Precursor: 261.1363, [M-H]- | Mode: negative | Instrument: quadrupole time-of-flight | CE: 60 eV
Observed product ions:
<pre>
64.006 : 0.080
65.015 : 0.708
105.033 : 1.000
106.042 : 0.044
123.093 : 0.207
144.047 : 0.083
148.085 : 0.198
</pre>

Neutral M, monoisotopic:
262.1430
Identify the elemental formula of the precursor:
C13H17N4O2-
What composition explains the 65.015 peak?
C3HN2-
What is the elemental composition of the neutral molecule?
C13H18N4O2
Give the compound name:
2-{[3-(2-methylpropyl)-1H-pyrazol-5-yl]formamido}pent-4-ynamide
Enter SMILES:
C#CCC(NC(=O)c1cc(CC(C)C)n[nH]1)C(N)=O
